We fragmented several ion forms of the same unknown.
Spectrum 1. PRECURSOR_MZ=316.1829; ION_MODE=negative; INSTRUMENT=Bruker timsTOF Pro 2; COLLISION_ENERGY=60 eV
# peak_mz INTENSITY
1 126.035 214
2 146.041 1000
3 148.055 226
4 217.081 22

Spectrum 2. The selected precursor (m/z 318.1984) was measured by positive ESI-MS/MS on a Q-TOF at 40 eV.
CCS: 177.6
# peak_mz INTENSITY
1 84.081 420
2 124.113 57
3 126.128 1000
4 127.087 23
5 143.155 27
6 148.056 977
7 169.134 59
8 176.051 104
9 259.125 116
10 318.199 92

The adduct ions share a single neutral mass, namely 317.1902 from 316.1829 as [M-H]-, 317.1911 from 318.1984 as [M+H]+.
Question: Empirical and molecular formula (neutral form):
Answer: C18H24FN3O
Question: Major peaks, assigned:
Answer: from the [M+H]+ precursor, 259.125 C15H16FN2O+, 176.051 C10H7FNO+, 148.056 C9H7FN+, 126.128 C8H16N+, 84.081 C5H10N+
Question: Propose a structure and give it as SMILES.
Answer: CC(C)N1CCC(NC(=O)Cc2c[nH]c3cc(F)ccc23)CC1
Question: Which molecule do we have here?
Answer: 2-(6-fluoro-1H-indol-3-yl)-N-[1-(propan-2-yl)piperidin-4-yl]acetamide
